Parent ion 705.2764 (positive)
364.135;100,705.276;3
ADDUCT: [2M+Na]+
NEUTRAL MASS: 341.1449
FORMULA: C20H23NO2S
RDBE: 10
INSTRUMENT: Bruker timsTOF Pro 2
COLLISION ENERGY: 20 eV
CCS: 266.1
